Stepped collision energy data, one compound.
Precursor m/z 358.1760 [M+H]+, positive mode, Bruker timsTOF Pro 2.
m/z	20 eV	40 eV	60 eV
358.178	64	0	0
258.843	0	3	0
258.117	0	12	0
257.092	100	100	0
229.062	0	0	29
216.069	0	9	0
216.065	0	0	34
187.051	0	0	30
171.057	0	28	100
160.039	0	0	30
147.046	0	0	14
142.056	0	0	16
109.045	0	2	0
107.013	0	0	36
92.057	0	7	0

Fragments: 257.092 C14H13N2O3+, 229.062 C12H9N2O3+, 187.051 C10H7N2O2+, 147.046 C9H7O2+, 107.013 C6H3O2+
Formula: C19H23N3O4
Smiles: CC1CN(C(=O)c2cn(C)nc2-c2ccc3c(c2)OCCCO3)CCO1
Name: 4-[3-(3,4-dihydro-2H-1,5-benzodioxepin-7-yl)-1-methyl-1H-pyrazole-4-carbonyl]-2-methylmorpholine
